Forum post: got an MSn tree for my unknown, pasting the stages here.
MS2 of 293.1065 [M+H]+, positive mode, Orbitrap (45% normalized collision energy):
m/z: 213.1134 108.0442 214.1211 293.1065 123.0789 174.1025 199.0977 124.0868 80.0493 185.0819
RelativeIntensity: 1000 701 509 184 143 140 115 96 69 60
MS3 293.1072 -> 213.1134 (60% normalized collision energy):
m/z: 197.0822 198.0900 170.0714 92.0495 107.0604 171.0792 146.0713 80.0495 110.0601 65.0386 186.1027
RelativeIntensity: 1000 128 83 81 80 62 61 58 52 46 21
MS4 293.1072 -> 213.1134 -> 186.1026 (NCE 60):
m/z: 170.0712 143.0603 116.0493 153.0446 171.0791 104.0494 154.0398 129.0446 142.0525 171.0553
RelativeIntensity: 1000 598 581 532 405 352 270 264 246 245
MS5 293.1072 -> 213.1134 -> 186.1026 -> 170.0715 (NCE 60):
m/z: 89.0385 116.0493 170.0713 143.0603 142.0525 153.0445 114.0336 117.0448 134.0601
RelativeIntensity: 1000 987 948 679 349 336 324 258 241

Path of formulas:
C13H17N4O2S+ -(CH4O2S)-> C12H13N4+ -(CHN)-> C11H12N3+ -(CH4)-> C10H8N3+
1. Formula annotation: C13H16N4O2S
2. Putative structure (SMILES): CCc1cc(NCc2ccc(S(C)(=O)=O)nc2)ncn1
